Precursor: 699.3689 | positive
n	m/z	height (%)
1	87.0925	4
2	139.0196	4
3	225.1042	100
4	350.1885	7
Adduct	[2M+H]+
Neutral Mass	349.1802
Formula	C18H24FN3O3
Smiles	O=C(NC1CCCCC1)N1CCN(C(=O)c2ccc(O)cc2F)CC1
Instrument	Bruker timsTOF Pro 2
Collision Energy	40 eV
Ccs	264.2
